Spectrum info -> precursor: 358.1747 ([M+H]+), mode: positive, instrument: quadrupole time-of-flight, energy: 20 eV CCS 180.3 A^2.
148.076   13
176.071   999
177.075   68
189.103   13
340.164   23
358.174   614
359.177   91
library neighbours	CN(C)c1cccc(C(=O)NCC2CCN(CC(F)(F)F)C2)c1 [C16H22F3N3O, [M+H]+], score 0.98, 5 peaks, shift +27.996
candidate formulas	C10H22F3N9S (+0.9 ppm), C12H28N3O7P (+2.6 ppm), C17H22F3N3O2 (+2.8 ppm), C10H19F4N9O (+7.2 ppm); 53 CHNOPSFCl formulas within 10 ppm
formula	C17H22F3N3O2
fragments	176.071 C10H10NO2+
groups	amide; tertiary amine; benzene ring; pyrrolidine; trifluoromethyl
smiles	CC(=O)Nc1ccc(C)c(C(=O)NCC2CCN(CC(F)(F)F)C2)c1
